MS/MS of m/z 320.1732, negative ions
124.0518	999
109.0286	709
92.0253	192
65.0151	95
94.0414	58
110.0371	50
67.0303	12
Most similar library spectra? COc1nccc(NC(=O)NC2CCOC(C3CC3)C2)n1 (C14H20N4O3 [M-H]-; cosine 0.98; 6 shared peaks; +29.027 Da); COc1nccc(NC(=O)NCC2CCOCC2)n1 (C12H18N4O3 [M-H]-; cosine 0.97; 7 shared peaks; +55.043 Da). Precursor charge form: [M-H]-. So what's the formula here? C15H23N5O3. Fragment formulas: 124.0518 C5H6N3O-; 110.0371 C4H4N3O-; 94.0414 C4H4N3-; 92.0253 C4H2N3-; 65.0151 C3HN2-. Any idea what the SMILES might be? COc1nccc(NC(=O)NCC2(C(=O)N(C)C)CCCC2)n1. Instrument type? Bruker timsTOF Pro 2. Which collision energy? 60 eV. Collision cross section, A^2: 179.2.
